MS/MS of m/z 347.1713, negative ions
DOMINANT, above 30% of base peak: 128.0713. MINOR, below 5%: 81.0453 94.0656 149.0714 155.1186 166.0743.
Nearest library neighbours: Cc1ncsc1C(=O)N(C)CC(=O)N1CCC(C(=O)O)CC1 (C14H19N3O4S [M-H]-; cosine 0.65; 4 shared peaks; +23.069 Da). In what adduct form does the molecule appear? [M-H]-. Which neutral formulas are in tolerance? C11H25N8O3P (-0.4 ppm), C18H25FN4S (+0.5 ppm), C12H25ClN8O2 (-0.9 ppm), C17H24N4O4 (-3.4 ppm), C9H26ClFN8O3 (-4.2 ppm); 21 CHNOPSFCl formulas within 5 ppm. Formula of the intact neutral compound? C17H24N4O4. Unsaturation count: 8. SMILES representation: c1c(C2CC2C(=O)N(C)CC(=O)N2CCCC(C(=O)O)C2)cnn1C. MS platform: Orbitrap ID-X. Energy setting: NCE 60.
